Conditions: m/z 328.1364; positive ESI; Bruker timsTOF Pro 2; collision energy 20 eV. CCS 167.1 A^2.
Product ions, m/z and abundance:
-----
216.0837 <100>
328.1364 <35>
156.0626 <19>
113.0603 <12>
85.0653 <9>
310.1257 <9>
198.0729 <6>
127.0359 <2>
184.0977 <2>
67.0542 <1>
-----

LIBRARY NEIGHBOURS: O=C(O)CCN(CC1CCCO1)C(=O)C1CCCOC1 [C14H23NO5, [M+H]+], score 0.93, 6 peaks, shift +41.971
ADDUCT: [M+H]+
NEUTRAL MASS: 327.1282
CANDIDATE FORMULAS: C16H19F2NO4 (+2.8 ppm), C13H26ClNO4S (+6.2 ppm), C16H20ClF2N3 (-6.9 ppm), C15H17N7S (+7.7 ppm), C11H22FN3O5S (+8.3 ppm); 46 CHNOPSFCl formulas within 10 ppm
FORMULA: C16H19F2NO4
RDBE: 7
SMILES: O=C(O)CCN(Cc1cccc(F)c1F)C(=O)C1CCCOC1
